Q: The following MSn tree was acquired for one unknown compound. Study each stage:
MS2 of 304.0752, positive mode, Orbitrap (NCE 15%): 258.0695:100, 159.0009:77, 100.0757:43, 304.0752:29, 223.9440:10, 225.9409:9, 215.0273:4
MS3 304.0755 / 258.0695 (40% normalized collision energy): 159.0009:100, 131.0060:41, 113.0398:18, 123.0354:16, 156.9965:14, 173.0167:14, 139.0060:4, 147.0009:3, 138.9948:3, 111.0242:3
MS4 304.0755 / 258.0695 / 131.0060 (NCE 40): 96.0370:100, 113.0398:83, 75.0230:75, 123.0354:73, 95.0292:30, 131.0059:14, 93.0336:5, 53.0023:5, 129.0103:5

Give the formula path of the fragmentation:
C13H16ClFNO4+, minus CH2O2 gives C12H14ClFNO2+, minus C6H9NO2 gives C6H5ClF+
adduct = [M+H]+
formula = C13H15ClFNO4
smiles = O=C(O)CCCN(C)C(=O)COc1ccc(F)cc1Cl
